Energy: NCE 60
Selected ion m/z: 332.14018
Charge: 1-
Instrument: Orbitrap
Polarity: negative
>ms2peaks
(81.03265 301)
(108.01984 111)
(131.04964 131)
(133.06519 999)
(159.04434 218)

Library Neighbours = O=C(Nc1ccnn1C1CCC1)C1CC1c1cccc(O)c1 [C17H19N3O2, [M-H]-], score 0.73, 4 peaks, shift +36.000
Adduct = [M-H]-
Formula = C20H19N3O2
Fragments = 131.04964 C9H7O-, 108.01984 C4H2N3O-, 81.03265 C3H3N3-
Smiles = O=C(Nc1cnn(Cc2ccccc2)c1)C1CCOc2ccccc21
